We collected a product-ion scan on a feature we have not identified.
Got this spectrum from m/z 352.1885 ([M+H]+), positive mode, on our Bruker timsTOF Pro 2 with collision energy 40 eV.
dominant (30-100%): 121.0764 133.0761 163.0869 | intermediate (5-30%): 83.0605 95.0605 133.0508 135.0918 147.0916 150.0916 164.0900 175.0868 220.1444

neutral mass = 351.1808
precursor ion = C18H22N7O+
fragments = 163.0869 C9H11N2O+, 150.0916 C9H12NO+, 135.0918 C8H11N2+, 133.0761 C8H9N2+, 121.0764 C7H9N2+
formula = C18H21N7O
rdbe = 12
groups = lactam, aniline nitrogen, nitrile, imidazole, pyrimidine
smiles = Cn1ccnc1C1C(CNc2nccc(C#N)n2)CCC(=O)N1C1CC1
